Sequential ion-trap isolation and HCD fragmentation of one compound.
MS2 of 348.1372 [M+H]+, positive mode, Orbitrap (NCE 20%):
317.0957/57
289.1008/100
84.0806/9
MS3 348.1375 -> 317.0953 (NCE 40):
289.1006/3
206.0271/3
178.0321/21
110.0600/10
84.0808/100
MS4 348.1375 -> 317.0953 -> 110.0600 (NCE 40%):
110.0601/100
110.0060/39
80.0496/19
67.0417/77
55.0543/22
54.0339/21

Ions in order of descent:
C17H22N3O3S+ -(CH5N)-> C16H17N2O3S+ -(C10H9NO2S)-> C6H8NO+
- Empirical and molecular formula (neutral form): C17H21N3O3S
- Structure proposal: CNC(=O)C1CCCCN1C(=O)Cc1nc(-c2ccsc2)oc1C
